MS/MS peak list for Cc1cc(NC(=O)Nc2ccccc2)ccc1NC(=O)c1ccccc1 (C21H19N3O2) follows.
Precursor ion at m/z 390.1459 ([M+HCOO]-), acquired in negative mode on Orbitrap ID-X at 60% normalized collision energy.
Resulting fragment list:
> (41.9980,5) CNO-
> (44.9977,4)
> (92.0499,18) C6H6N-
> (119.0608,7) C7H7N2-
> (120.0687,4) C7H8N2-
> (147.0556,39) C8H7N2O-
> (173.0348,5) C9H5N2O2-
> (207.0918,16) C14H11N2-
> (210.0789,7)
> (225.1023,100) C14H13N2O-
> (233.0711,11) C15H9N2O-
> (251.0816,20) C15H11N2O2-
